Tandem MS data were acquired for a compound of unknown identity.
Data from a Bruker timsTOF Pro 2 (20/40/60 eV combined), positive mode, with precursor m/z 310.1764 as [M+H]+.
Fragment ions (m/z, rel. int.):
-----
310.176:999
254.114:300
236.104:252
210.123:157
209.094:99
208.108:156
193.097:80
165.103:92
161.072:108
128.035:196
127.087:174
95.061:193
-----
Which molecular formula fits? C15H23N3O4. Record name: 1-tert-butyl-2-[1-(2-methoxyethyl)-1H-pyrazol-4-yl]-5-oxopyrrolidine-3-carboxylic acid. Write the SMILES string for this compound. COCCn1cc(C2C(C(=O)O)CC(=O)N2C(C)(C)C)cn1.
